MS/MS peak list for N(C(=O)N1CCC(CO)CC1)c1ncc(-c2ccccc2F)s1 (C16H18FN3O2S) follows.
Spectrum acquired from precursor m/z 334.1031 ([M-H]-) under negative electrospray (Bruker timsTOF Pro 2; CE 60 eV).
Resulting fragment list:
strong (above 30% of base peak) at m/z 147.014	159.036	172.010	182.093.
weak (below 5%) at m/z 112.077	173.022	198.994.
